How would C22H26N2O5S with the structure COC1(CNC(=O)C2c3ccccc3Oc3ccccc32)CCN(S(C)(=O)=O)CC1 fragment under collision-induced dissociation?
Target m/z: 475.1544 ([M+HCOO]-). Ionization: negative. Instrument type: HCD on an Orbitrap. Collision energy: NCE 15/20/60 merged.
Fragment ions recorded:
# Medium (5-30%)
44.9977 180.0577 429.1483
# Tall (>30%)
181.0652
